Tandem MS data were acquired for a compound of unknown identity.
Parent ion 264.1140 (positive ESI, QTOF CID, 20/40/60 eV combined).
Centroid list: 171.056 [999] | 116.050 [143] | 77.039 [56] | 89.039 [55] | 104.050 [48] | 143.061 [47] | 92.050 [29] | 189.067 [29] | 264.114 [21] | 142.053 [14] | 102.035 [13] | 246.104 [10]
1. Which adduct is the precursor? [M+H]+
2. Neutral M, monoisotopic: 263.1059
3. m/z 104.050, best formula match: C7H6N+
4. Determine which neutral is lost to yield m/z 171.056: C6H7N
5. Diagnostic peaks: 77.039 = phenyl
6. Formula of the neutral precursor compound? C16H13N3O
7. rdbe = 12
8. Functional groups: amide; benzene ring; imidazole
9. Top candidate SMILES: O=C(Nc1ccccc1)c1cn(-c2ccccc2)cn1
